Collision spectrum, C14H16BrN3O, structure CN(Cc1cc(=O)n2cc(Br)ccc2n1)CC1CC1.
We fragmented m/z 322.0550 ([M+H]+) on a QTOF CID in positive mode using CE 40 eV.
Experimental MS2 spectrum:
96.044 [142] | 182.956 [35] | 208.971 [581] "C8H6BrN2+" | 234.974 [81] | 236.967 [999] "C9H6BrN2O+" | 249.999 [59] "C10H9BrN3+" | 268.008 [64] "C10H11BrN3O+"
